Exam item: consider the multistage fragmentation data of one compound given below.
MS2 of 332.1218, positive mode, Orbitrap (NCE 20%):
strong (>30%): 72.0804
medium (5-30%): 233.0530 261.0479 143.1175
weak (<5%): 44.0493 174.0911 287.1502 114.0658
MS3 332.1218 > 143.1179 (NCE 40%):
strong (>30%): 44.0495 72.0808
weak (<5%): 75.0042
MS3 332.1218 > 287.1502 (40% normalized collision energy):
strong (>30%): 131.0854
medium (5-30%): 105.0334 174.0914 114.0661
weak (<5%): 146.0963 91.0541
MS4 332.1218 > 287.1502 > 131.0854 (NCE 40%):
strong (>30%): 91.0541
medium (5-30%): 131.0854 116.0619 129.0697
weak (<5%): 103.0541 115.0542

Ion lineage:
C14H17F3N3O3+ -(C7H2F3NO2)-> C7H15N2O+
ADDUCT	[M+H]+
FORMULA	C14H16F3N3O3
SMILES	CC(NC(=O)c1c[nH]c(=O)c(C(F)(F)F)c1)C(=O)N1CCCC1
